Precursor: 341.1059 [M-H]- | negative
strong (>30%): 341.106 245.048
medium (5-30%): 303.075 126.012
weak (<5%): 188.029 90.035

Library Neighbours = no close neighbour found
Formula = C19H19ClN2O2
Precursor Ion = C19H18ClN2O2-
Fragments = 245.048 C13H10ClN2O-; 126.012 C6H5ClN-
Smiles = O=C(Nc1ccccc1)c1ccc(Cl)c(NC(=O)C2CCCC2)c1
Instrument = Orbitrap ID-X, MSn scans merged into one pseudo-MS2
Collision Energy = stepped or merged NCE 20/30/40/60
